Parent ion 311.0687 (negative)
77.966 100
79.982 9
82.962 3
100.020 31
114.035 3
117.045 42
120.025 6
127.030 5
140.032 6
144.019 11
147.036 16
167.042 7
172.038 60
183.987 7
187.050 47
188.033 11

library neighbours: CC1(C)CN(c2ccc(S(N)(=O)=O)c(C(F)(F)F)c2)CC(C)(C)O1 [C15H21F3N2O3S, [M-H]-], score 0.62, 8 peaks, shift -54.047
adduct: [M-H]-
neutral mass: 312.0755
formula: C11H15F3N2O3S
precursor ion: C11H14F3N2O3S-
fragments: 183.987 C7H3FNO2S-; 172.038 C8H5F3N-; 144.019 C7H3F3-; 79.982 H2NO2S-; 77.966 NO2S-
groups: alcohol; aniline nitrogen; sulfonamide; benzene ring; trifluoromethyl
smiles: CCN(CCO)c1ccc(S(N)(=O)=O)c(C(F)(F)F)c1
instrument: Bruker timsTOF Pro 2
collision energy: 60 eV
ccs: 168.6
